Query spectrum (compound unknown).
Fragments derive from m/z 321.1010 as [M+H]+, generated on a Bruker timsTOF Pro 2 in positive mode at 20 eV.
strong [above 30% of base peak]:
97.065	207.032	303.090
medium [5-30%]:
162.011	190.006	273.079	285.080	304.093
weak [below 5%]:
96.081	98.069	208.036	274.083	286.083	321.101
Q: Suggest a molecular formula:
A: C16H17ClN2O3
Q: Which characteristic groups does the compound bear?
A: amide; alcohol; benzene ring; pyridine; aryl chloride
Q: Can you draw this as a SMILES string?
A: c1cc2ccc(Cl)cc2nc1C(=O)NCC1(O)CCOCC1
